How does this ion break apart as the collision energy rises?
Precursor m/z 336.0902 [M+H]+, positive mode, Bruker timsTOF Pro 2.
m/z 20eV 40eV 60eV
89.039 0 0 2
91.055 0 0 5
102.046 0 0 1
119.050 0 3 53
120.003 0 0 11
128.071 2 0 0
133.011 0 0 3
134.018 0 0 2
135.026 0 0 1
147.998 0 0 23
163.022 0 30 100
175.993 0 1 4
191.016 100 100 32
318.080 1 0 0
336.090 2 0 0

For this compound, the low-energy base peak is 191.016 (C10H7O2S+) and the high-energy base peak is 163.022 (C9H7OS+).
1. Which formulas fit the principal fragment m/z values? 191.016 C10H7O2S+; 163.022 C9H7OS+; 147.998 C8H4OS+; 120.003 C7H4S+
2. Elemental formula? C16H17NO5S
3. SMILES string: COc1ccc2cc(C(=O)N3CCOCC3CC(=O)O)sc2c1
